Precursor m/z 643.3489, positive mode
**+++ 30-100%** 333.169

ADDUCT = [2M+Na]+
NEUTRAL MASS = 310.1794
FORMULA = C18H22N4O
PRECURSOR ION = C36H44N8NaO2+
FRAGMENTS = 333.169 C18H22N4NaO+
INSTRUMENT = Bruker timsTOF Pro 2
COLLISION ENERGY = 20 eV
CCS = 239.7
